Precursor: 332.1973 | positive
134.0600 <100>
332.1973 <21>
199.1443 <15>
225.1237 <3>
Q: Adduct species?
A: [M+H]+
Q: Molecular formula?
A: C18H25N3O3
Q: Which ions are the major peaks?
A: 225.1237 C11H17N2O3+; 199.1443 C10H19N2O2+; 134.0600 C8H8NO+
Q: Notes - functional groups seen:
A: amide; aniline nitrogen; benzene ring; piperidine; morpholine
Q: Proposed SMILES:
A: CNc1ccccc1C(=O)N1CCC(C(=O)N2CCOCC2)CC1
Q: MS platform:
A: Orbitrap ID-X
Q: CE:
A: NCE 20%
